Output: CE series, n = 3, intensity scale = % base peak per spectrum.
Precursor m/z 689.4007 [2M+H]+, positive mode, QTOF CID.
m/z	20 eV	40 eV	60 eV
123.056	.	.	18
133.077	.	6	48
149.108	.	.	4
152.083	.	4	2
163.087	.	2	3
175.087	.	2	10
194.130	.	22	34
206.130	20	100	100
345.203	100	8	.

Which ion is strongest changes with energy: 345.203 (C17H25N6O2+) at the low end, 206.130 (C11H16N3O+) at the high end.
formula	C17H24N6O2
smiles	Cc1cc(C(=O)NCC2CCC(=O)N(C)C2c2cnn(C)c2)nn1C
